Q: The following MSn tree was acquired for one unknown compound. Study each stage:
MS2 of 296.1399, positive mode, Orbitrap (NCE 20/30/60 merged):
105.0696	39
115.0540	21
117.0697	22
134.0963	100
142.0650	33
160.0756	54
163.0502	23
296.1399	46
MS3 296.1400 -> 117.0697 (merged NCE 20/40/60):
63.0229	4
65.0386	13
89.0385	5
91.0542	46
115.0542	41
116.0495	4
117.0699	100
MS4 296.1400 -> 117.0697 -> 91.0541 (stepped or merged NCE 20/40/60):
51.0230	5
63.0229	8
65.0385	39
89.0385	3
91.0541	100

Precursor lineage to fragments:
C17H18N3O2+ -(C8H9N3O2)-> C9H9+ -(C2H2)-> C7H7+
1. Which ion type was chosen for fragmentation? [M+H]+
2. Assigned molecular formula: C17H17N3O2
3. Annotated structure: NC(=O)c1ccc(NC(=O)N2CCc3ccccc3C2)cc1
